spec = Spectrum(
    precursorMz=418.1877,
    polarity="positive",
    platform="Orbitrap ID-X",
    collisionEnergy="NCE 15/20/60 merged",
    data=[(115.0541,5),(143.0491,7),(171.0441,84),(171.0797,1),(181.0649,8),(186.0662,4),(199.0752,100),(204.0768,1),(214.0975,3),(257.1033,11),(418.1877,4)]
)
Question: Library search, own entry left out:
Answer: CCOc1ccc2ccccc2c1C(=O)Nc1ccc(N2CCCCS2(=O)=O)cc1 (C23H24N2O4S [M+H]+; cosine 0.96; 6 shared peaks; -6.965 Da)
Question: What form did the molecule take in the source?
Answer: [M+H]+
Question: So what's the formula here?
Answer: C23H23N5O3
Question: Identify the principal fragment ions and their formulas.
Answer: 199.0752 C13H11O2+; 181.0649 C13H9O+; 171.0441 C11H7O2+; 143.0491 C10H7O+; 115.0541 C9H7+
Question: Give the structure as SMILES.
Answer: CCOc1ccc2ccccc2c1C(=O)Nc1cc(C)nn1-c1nc(=O)cc(CC)[nH]1
